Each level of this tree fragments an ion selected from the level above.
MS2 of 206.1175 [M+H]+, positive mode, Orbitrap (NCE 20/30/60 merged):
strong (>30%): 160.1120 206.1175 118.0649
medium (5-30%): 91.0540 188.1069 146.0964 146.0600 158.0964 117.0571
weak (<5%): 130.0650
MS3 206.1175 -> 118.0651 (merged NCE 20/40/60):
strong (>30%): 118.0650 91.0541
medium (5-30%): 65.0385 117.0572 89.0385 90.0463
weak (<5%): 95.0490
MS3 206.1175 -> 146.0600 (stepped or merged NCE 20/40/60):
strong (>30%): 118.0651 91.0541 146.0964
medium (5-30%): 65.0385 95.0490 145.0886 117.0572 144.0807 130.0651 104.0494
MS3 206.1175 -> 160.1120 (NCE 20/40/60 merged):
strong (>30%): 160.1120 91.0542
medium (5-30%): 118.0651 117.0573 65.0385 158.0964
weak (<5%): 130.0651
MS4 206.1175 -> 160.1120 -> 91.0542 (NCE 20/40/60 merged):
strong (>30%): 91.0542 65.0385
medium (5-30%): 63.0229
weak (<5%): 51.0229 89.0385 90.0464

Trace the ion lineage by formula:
C12H16NO2+ -(C4H8O2)-> C8H8N+
C12H16NO2+ -(C3H8O)-> C9H8NO+
C12H16NO2+ -(CH2O2)-> C11H14N+ -(C4H7N)-> C7H7+
{"formula": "C12H15NO2", "smiles": "O=C(O)Cc1ccccc1N1CCCC1"}
